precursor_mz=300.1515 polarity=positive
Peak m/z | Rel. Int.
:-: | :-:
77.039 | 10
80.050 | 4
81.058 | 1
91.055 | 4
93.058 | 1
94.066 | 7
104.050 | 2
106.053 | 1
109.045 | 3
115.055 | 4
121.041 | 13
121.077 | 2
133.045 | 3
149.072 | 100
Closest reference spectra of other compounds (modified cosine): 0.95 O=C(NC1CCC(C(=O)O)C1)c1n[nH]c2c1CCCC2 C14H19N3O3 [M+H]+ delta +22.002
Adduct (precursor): [M+H]+
Which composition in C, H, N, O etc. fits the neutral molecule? C17H18FN3O
Give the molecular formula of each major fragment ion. 149.072 C8H9N2O+; 121.041 C6H5N2O+; 91.055 C7H7+
Substructures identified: amide; benzene ring; pyrazole; aryl fluoride
Can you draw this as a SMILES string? c1ccc(F)cc1C1CC1NC(=O)c1[nH]nc2c1CCCC2
MS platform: Bruker timsTOF Pro 2
Which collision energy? 60 eV
Collision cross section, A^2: 176.3
